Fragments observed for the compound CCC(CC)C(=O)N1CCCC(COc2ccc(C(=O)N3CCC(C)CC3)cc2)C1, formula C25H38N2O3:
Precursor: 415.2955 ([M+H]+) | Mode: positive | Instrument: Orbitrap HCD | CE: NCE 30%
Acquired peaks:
mz,intensity
98.0961,9
196.1693,100
218.1173,3
316.1904,14
317.2220,23
334.2008,7
415.2950,11
